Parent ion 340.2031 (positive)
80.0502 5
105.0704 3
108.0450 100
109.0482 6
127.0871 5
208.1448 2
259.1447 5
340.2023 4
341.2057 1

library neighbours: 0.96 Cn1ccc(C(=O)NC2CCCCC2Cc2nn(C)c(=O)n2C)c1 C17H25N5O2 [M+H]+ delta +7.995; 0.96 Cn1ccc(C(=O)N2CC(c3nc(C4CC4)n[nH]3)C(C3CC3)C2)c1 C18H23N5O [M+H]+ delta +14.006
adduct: [M+H]+
neutral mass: 339.1947
formula: C20H25N3O2
precursor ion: C20H26N3O2+
groups: amide; benzene ring
smiles: c1ccn(C)c1C(=O)N1CCCN(C(=O)CCc2ccccc2)CC1
instrument: Bruker timsTOF Pro 2
collision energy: stepped 20/40/60 eV
ccs: 175.0
